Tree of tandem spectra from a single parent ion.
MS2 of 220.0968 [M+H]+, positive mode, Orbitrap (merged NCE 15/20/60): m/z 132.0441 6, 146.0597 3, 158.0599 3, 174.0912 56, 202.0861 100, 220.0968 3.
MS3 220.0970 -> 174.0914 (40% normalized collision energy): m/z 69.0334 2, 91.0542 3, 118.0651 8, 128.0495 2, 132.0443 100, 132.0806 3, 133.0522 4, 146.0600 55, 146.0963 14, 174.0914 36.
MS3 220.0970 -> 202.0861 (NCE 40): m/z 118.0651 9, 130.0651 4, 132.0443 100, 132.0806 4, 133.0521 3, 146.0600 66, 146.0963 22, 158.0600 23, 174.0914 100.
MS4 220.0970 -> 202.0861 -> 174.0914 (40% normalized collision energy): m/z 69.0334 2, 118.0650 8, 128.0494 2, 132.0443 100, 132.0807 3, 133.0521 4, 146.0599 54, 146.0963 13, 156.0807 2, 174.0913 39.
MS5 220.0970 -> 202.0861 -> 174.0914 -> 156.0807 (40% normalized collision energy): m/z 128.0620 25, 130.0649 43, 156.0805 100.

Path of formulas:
C12H14NO3+ -(CH2O2)-> C11H12NO+
C12H14NO3+ -(H2O)-> C12H12NO2+ -(CO)-> C11H12NO+ -(H2O)-> C11H10N+
Question: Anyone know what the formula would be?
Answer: C12H13NO3
Question: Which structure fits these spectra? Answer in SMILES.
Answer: N1C(=O)C(CCC(=O)O)Cc2ccccc21
